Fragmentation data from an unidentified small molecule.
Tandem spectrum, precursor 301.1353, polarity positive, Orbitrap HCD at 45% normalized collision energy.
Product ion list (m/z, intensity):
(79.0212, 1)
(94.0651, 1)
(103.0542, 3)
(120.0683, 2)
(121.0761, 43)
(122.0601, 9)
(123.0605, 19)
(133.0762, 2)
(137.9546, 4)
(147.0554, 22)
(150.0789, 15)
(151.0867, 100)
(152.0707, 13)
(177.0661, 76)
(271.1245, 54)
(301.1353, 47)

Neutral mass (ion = [M+H]+): 301.1353 - 1.0073 = 300.1280 Da.
Got 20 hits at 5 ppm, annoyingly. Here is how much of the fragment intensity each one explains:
C14H18F2N2O3 -1.8 ppm, 84%
C17H17FN2O2 +2.1 ppm, 99%
C7H15F3N8O2 +3.4 ppm, 84%
Formula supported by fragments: C17H17FN2O2, +2.1 ppm, RDBE 10.
Product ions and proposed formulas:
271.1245 C16H16FN2O+, loss of formaldehyde (CH2O)
177.0661 C9H9N2O2+, loss of C8H9F
151.0867 C8H11N2O+, loss of C9H7FO
150.0789 C8H10N2O+, loss of C9H8FO
147.0554 C8H7N2O+, loss of C9H11FO
123.0605 C8H8F+, loss of C9H10N2O2
122.0601 C7H8NO+, loss of C10H10FNO
121.0761 C7H9N2+, loss of C10H9FO2
103.0542 C8H7+, loss of C9H11FN2O2
Pretty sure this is c12ncc(NC(=O)C(C)c3cccc(F)c3)cc1COCC2 - formula checks out as C17H17FN2O2.
